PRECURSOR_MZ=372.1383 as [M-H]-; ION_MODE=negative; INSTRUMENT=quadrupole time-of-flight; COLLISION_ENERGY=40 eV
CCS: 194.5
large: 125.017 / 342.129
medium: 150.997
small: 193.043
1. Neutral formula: C19H23N3O3S
2. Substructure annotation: amide; tertiary amine; benzene ring; morpholine; thiazole
3. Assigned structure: O=C(CC1CN(Cc2ccccc2)CCO1)Nc1nc2c(s1)COCC2
